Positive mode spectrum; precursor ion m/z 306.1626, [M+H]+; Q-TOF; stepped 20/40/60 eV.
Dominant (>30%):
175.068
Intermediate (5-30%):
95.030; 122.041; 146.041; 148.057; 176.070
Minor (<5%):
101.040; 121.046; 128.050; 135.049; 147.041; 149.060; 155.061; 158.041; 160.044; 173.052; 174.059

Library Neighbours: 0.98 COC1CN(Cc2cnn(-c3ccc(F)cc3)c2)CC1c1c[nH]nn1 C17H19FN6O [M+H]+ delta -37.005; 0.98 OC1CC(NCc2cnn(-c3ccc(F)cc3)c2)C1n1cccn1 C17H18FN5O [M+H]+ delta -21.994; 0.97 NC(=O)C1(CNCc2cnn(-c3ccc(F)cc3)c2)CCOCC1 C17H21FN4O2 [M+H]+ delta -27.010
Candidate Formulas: C16H23N3OS (-2.8 ppm), C7H22F2N7O2P (+4.1 ppm), C16H20FN3O2 (+4.5 ppm); 23 CHNOPSFCl formulas within 10 ppm
Formula: C16H20FN3O2
Smiles: OC1(CNCc2cnn(-c3ccc(F)cc3)c2)CCOCC1
Name: 4-[({[1-(4-fluorophenyl)-1H-pyrazol-4-yl]methyl}amino)methyl]oxan-4-ol
